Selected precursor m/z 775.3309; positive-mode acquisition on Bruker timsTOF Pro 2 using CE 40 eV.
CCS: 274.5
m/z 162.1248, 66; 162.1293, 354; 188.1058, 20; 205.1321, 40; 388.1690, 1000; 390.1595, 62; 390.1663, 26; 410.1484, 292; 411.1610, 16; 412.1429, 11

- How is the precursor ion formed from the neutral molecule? [2M+H]+
- Calculate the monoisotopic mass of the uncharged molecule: 387.1617
- Give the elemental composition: C20H25N3O3S
- What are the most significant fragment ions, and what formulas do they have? 388.1690 C20H26N3O3S+; 205.1321 C12H17N2O+; 162.1293 C11H16N+
- Elucidated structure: c1cc(C(C)NC(=O)N2CCC(c3ccccc3)CC2)cc(S(N)(=O)=O)c1
